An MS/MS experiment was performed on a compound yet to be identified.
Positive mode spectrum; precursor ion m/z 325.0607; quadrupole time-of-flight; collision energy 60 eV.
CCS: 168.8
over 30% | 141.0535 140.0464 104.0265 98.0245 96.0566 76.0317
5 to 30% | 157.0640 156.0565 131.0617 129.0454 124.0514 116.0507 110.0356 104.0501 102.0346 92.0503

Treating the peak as [M+H]+ leaves a neutral of 325.0607 - 1.0073 = 324.0534 Da.
10 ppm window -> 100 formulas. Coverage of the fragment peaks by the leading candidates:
C20H8N2O3 -0.2 ppm, 100%
C12H9F5N2O3 +0.3 ppm, 100%
C12H12N4O5S +1.8 ppm, 100%
No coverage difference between C12H12N4O5S and C20H8N2O3 was observed; formula = C12H12N4O5S (+1.8 ppm, RDBE 9).
Candidate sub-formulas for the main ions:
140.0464 C5H6N3O2+, loss of C7H7NO3S
124.0514 C5H6N3O+, loss of C7H7NO4S
110.0356 C4H4N3O+, loss of C8H9NO4S
104.0501 C7H6N+, loss of C5H7N3O5S
102.0346 C7H4N+, loss of C5H9N3O5S
96.0566 C4H6N3+, loss of C8H7NO5S
92.0503 C6H6N+, loss of C6H7N3O5S
76.0317 C6H4+, loss of C6H9N4O5S
Substructure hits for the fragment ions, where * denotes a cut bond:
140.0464 *Nc1cc(C(=O)O)n(C)n1
124.0514 *Nc1cc(C(*)=O)n(C)n1
96.0566 *Nc1cc(*)n(C)n1
76.0317 *c1cccc(*)c1
On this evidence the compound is 3-(3-carbamoylbenzenesulfonamido)-1-methyl-1H-pyrazole-5-carboxylic acid (C12H12N4O5S), SMILES Cn1nc(NS(=O)(=O)c2cccc(C(N)=O)c2)cc1C(=O)O.
